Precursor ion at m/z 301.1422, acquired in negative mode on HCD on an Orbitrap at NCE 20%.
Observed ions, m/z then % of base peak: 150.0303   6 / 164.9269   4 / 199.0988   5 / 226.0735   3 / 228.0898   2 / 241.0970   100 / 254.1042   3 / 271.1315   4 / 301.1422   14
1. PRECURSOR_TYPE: [M-H]-
2. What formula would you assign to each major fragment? 271.1315 C13H15N6O-, 254.1042 C13H12N5O-, 226.0735 C11H8N5O-
3. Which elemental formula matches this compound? C14H18N6O2
4. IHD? 9
5. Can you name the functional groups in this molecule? alcohol, pyrazole, pyrimidine
6. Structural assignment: CCn1nccc1CN(CCO)c1ncnc2onc(C)c12
